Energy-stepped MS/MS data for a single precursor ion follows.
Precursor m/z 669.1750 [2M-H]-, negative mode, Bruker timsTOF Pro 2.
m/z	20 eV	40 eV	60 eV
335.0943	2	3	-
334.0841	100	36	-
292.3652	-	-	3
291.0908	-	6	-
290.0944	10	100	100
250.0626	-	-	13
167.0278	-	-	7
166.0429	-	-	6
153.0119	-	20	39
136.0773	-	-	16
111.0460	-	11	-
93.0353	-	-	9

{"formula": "C17H18ClNO4", "smiles": "CC(c1ccc(C(=O)O)o1)N1CCOC(c2ccc(Cl)cc2)C1", "name": "5-{1-[(2R)-2-(4-chlorophenyl)morpholin-4-yl]ethyl}furan-2-carboxylic acid"}
